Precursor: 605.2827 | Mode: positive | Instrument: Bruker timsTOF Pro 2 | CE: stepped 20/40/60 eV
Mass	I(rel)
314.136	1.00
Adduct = [2M+Na]+
Formula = C16H21NO4
Fragments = 314.136 C16H21NNaO4+
